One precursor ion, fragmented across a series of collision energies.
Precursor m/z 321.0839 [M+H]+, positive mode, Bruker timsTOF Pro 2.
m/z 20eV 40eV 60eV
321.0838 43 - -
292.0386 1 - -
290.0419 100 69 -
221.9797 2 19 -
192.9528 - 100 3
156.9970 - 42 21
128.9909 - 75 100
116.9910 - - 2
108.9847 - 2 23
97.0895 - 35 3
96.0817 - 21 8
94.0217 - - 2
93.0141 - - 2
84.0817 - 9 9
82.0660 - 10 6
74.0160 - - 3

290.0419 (C12H14ClFNO2S+) rules the low-energy spectrum, and 128.9909 (C6H3ClF+) rules the high-energy one.
Q: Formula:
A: C13H18ClFN2O2S
Q: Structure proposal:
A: CNCC1CCN(S(=O)(=O)c2cc(F)ccc2Cl)CC1
